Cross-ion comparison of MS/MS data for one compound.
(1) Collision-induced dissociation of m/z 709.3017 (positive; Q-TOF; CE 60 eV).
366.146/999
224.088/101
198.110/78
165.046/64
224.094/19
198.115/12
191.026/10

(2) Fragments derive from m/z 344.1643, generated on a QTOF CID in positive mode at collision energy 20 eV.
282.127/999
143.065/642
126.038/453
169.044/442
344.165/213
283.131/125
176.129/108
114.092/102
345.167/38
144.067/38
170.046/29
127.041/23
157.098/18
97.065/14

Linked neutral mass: 343.1562 from 709.3017 as [2M+Na]+, 343.1570 from 344.1643 as [M+H]+
FORMULA	C15H25N3O4S
FRAGMENTS	from the [2M+Na]+ precursor, 366.146 C15H25N3NaO4S+; 198.110 C8H17NNaO3+; 165.046 C6H10N2NaS+
SMILES	C(NC(=O)NC(C)c1nc(C)cs1)C1(OCCO)CCOCC1
